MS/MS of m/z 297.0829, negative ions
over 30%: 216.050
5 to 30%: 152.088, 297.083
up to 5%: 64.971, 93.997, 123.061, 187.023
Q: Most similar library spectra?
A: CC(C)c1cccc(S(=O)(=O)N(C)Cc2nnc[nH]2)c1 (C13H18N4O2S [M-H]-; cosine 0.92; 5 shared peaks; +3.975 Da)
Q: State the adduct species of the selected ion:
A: [M-H]-
Q: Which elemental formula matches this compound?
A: C12H15FN4O2S
Q: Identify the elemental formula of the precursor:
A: C12H14FN4O2S-
Q: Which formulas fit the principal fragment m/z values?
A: 216.050 C9H11FNO2S-, 93.997 CH4NO2S-
Q: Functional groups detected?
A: sulfonamide; benzene ring; aryl fluoride
Q: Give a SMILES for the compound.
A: Cc1cc(S(=O)(=O)N(C)Cc2nnc[nH]2)cc(C)c1F
Q: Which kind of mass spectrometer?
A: Bruker timsTOF Pro 2
Q: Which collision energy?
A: stepped 20/40/60 eV
Q: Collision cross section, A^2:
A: 162.0
